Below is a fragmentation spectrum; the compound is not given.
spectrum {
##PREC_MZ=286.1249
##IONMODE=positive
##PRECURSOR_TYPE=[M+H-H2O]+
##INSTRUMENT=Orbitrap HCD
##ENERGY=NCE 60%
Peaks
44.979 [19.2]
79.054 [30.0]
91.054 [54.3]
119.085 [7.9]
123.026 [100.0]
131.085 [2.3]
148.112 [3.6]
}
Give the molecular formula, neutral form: C17H21NO2S. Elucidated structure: CCC(C(=O)NCCC(O)c1cccs1)c1ccccc1.
